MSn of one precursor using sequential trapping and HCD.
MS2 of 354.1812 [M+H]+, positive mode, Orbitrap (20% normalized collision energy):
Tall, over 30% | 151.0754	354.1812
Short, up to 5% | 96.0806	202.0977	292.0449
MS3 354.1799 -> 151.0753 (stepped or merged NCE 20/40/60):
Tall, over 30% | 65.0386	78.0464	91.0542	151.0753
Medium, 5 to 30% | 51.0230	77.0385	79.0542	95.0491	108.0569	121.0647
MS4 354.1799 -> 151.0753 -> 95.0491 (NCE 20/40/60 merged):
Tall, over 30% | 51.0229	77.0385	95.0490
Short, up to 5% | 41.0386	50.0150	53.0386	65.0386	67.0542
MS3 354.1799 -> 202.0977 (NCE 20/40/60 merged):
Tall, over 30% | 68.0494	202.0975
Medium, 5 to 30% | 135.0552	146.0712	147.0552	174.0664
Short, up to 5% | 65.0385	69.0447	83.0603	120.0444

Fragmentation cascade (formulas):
C20H24N3O3+ -(C11H13N3O)-> C9H11O2+ -(C3H4O)-> C6H7O+
C20H24N3O3+ -(C9H12O2)-> C11H12N3O+
FORMULA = C20H23N3O3
NAME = 2-{4-[(3,5-dimethoxyphenyl)methyl]piperazin-1-yl}-1,3-benzoxazole
SMILES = COc1cc(CN2CCN(c3nc4ccccc4o3)CC2)cc(OC)c1
